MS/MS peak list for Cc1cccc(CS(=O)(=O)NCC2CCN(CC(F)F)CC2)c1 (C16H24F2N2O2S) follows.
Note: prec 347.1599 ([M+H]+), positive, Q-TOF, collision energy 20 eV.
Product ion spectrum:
105.0705 | 968
160.0939 | 60 [C8H12F2N+]
162.1094 | 492 [C8H14F2N+]
177.1204 | 33 [C8H15F2N2+]
283.1987 | 37
347.1606 | 999 [C16H25F2N2O2S+]
